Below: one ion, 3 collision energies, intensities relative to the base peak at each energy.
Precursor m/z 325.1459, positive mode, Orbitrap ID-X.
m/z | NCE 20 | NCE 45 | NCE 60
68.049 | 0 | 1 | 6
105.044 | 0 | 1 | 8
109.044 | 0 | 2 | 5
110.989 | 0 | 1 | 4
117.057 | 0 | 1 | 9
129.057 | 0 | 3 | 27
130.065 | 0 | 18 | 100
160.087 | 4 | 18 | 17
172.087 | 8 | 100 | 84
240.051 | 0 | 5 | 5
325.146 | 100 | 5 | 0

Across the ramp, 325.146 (C18H18FN4O+) is the base peak at the low end and 130.065 (C9H8N+) at the high end.
- Note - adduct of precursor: [M+H]+
- Main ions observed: 172.087 C10H10N3+, 160.087 C9H10N3+, 130.065 C9H8N+
- What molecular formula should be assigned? C18H17FN4O
- Output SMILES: Cn1nc(-c2ccccn2)cc1CNC(=O)Cc1ccc(F)cc1
